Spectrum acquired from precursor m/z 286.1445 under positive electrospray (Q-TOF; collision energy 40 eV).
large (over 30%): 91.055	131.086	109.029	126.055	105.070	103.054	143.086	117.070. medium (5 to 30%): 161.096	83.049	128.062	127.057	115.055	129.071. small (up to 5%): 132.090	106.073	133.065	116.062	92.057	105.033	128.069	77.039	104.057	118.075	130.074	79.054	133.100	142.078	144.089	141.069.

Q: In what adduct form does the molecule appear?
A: [M+H]+
Q: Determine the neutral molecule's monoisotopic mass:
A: 285.1365
Q: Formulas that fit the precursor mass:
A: C17H19NO3 (+2.6 ppm), C11H21F2NO5 (-5.5 ppm), C12H20ClN5O (+5.6 ppm), C11H20N5O2P (+6.2 ppm), C9H24ClN5OS (-6.3 ppm); 23 CHNOPSFCl formulas within 10 ppm
Q: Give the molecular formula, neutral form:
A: C17H19NO3
Q: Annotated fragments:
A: 143.086 C11H11+; 131.086 C10H11+; 126.055 C6H8NO2+; 117.070 C9H9+; 109.029 C6H5O2+; 105.070 C8H9+; 103.054 C8H7+; 91.055 C7H7+
Q: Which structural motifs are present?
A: amide; benzene ring; furan
Q: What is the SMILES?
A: c1coc(C)c1C(=O)NC1(c2ccccc2)CCOCC1
